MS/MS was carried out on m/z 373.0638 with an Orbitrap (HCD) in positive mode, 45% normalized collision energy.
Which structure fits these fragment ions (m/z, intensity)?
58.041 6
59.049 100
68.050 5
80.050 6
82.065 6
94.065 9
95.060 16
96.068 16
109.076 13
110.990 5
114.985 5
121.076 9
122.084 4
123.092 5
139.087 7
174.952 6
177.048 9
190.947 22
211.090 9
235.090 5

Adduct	[M+H]+
Formula	C13H16N4O5S2
Smiles	COCCn1nnc2c1CCN(S(=O)(=O)c1cc(C(=O)O)cs1)C2
